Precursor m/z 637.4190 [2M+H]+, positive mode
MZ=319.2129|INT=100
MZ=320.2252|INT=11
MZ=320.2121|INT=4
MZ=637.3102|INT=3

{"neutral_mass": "318.2056", "formula": "C17H26N4O2", "fragments": "319.2129 C17H27N4O2+", "instrument": "Bruker timsTOF Pro 2", "collision_energy": "20 eV", "ccs": "244.1"}
